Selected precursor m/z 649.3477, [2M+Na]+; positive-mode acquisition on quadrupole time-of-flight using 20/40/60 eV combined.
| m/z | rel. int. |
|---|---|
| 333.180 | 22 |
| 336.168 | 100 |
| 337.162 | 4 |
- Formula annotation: C18H23N3O2
- Give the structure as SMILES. Cc1cccn2cc(CC(=O)N3CCC(O)CC34CCC4)nc12
